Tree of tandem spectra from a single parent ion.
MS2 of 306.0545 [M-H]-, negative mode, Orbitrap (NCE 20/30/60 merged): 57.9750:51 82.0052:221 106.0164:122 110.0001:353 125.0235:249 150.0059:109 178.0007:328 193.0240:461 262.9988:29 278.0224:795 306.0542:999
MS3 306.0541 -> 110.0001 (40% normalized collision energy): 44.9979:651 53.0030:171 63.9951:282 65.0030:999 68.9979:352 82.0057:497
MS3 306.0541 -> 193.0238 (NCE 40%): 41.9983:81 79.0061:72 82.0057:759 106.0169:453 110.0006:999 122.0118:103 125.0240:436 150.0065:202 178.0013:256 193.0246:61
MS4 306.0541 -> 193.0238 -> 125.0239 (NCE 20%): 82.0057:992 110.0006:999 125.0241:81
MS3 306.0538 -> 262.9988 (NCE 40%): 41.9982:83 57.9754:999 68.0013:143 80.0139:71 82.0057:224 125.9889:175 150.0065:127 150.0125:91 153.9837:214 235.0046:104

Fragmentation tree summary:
C13H12N3O4S- -(C3H7)-> C10H5N3O4S-
Q: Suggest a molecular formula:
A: C13H13N3O4S
Q: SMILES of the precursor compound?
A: COc1coc(C(=O)Nc2nnc(C3CCC3)s2)cc1=O
